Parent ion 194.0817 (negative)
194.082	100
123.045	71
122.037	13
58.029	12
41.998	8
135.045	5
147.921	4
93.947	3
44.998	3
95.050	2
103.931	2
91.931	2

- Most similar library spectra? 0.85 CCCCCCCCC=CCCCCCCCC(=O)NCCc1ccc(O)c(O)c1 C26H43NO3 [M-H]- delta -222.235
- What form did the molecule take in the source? [M-H]-
- Based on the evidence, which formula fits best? C10H13NO3
- Assign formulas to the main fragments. 135.045 C8H7O2-; 123.045 C7H7O2-; 122.037 C7H6O2-; 58.029 C2H4NO-; 41.998 CNO-
- Count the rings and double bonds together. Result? 5
- Natural-product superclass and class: Alkaloids; Tyrosine alkaloids
- Top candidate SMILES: N(CCc1ccc(O)c(O)c1)C(C)=O
- Any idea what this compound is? N-Acetyldopamine
- Where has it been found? Apis mellifera
- Instrument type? Orbitrap ID-X
- Collision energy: stepped or merged NCE 20/30/60
